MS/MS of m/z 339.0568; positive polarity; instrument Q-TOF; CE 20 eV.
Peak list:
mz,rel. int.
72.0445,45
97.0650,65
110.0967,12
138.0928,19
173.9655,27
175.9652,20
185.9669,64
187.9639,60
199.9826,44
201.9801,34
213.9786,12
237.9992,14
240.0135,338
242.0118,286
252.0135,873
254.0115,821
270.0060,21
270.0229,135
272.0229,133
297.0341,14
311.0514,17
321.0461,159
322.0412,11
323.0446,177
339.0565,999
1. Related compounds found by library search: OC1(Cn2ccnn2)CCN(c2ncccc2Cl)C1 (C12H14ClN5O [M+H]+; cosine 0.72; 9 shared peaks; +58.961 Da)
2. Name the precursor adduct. [M+H]+
3. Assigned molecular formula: C12H15BrN6O
4. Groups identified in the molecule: alcohol; piperidine; pyrimidine; aryl bromide
5. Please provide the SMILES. c1cnnn1CC1(O)CCCN(c2ncc(Br)cn2)C1
